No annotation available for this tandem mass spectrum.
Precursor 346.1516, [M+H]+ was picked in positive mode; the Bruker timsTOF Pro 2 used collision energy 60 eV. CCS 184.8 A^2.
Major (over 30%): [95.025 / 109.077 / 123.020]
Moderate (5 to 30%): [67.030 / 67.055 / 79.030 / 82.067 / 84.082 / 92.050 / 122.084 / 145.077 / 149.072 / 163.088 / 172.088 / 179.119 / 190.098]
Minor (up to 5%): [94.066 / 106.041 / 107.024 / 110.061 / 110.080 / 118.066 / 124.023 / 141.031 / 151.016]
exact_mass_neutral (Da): 345.1437
Elemental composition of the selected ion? C16H20N5O4+
Which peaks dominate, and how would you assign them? 123.020 C5H3N2O2+, 109.077 C6H9N2+, 95.025 C4H3N2O+, 92.050 C6H6N+, 82.067 C5H8N+
What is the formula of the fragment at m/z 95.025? C4H3N2O+
What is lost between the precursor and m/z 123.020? C11H17N3O2
Chemical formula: C16H19N5O4
How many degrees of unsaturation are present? 10
Does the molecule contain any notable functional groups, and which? carboxylic acid, amide
Report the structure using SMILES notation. C1CCCC1(NC(=O)c1cnc(C(=O)O)cn1)c1noc(C(C)C)n1
